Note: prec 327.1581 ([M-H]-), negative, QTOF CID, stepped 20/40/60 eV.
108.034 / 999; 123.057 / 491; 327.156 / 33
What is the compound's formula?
C16H20N6O2
Proposed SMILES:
COc1ccc(NC(=O)NC2CCN(c3ncccn3)CC2)cn1
